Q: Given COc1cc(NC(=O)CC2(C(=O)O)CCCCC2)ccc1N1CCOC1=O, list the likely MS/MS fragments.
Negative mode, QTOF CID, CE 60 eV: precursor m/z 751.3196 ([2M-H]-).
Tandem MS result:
375.1567 | 40 = C19H23N2O6- / 357.1460 | 25 = C19H21N2O5- / 331.1662 | 11 = C18H23N2O4- / 207.0773 | 100 = C10H11N2O3- / 167.0710 | 52 = C9H11O3- / 161.0728 | 2 = C9H9N2O-
